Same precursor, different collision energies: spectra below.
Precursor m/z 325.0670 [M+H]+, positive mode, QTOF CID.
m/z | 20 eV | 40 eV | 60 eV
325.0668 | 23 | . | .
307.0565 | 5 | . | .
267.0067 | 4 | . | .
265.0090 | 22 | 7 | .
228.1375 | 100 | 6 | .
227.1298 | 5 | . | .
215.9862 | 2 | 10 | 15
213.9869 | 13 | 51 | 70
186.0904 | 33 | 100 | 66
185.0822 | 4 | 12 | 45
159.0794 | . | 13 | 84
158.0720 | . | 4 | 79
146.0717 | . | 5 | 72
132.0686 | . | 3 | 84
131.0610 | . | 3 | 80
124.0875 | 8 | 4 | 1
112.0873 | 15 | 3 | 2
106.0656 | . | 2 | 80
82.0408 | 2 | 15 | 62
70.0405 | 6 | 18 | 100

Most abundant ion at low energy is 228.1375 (C13H16N4+); at high energy it is 70.0405 (C2H4N3+).
Fragments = 265.0090 C10H10BrN4+, 228.1375 C13H16N4+, 213.9869 C8H9BrNO+, 185.0822 C10H9N4+, 112.0873 C5H10N3+, 106.0656 C7H8N+, 82.0408 C3H4N3+, 70.0405 C2H4N3+
Formula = C13H17BrN4O
Smiles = CC(C)n1ncnc1CNc1cc(CO)ccc1Br
